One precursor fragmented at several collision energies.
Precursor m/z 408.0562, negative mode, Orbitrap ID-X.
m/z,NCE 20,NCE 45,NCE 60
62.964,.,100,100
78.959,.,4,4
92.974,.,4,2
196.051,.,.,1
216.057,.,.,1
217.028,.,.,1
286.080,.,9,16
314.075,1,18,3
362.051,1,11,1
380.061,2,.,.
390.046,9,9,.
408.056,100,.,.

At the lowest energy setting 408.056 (C14H14F3N3O6P-) is the base peak; at the highest, 62.964 (O2P-) is.
ADDUCT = [M-H]-
FRAGMENTS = 362.051 C13H12F3N3O4P-; 314.075 C13H11F3N3O3-; 286.080 C12H11F3N3O2-; 62.964 O2P-
FORMULA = C14H15F3N3O6P
NAME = Fanapanel
SMILES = OP(=O)(O)Cn1c(=O)c(=O)[nH]c2cc(C(F)(F)F)c(N3CCOCC3)cc21
